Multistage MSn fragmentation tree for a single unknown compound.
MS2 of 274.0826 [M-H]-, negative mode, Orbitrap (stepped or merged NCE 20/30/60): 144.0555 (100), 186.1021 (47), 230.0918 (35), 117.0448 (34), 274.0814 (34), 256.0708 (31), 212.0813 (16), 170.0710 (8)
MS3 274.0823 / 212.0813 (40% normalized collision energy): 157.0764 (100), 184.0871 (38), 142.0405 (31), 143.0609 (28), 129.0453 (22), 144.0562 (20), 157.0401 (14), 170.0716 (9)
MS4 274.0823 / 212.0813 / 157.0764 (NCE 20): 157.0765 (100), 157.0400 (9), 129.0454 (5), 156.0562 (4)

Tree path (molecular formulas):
C13H12N3O4-, minus CH2O3 gives C12H10N3O-, minus C2HNO gives C10H9N2-
{"formula": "C13H13N3O4", "smiles": "O=C(O)CCC(Nc1ncnc2ccccc12)C(=O)O"}
